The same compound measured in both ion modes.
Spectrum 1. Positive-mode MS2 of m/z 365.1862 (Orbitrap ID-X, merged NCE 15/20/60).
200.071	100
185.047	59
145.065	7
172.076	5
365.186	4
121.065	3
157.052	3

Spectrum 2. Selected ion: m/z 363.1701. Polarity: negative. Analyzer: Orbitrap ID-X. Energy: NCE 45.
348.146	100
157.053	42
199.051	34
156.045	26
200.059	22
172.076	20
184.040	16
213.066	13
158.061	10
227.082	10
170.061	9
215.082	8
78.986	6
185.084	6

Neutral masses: 364.1789 from 365.1862 as [M+H]+; 364.1774 from 363.1701 as [M-H]-.
Formula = C22H24N2O3
Fragments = from the [M-H]- precursor, 348.146 C21H20N2O3-, 200.059 C11H8N2O2-, 199.051 C11H7N2O2-, 157.053 C10H7NO-, 156.045 C10H6NO-
Smiles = CCOc1ccccc1CCNC(=O)C=Cc1c[nH]c2c(OC)cccc12
